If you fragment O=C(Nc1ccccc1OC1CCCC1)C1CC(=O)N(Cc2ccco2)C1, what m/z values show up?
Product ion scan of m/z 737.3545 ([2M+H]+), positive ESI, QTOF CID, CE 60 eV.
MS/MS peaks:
301.156: 63 <C17H21N2O3+>;
301.120: 41 <C16H17N2O4+>;
272.129: 52 <C16H18NO3+>;
233.093: 747 <C12H13N2O3+>;
215.083: 191 <C12H11N2O2+>;
204.066: 423 <C11H10NO3+>;
186.056: 180 <C11H8NO2+>;
124.040: 22 <C6H6NO2+>;
122.061: 49 <C7H8NO+>;
110.060: 29 <C6H8NO+>;
81.034: 1000 <C5H5O+>
CCS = 270.8
